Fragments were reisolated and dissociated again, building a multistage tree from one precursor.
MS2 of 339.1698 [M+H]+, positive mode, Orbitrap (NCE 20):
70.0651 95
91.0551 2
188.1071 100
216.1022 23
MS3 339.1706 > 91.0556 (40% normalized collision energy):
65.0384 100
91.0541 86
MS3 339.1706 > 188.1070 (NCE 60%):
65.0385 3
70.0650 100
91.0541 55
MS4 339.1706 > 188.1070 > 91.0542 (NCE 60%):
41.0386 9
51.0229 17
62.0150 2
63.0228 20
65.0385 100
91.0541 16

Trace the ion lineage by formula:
C20H23N2O3+ -(C8H9NO2)-> C12H14NO+ -(C5H7NO)-> C7H7+
formula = C20H22N2O3
smiles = Cc1ccc(NC(=O)C2CCCN2C(=O)Cc2ccccc2)c(O)c1
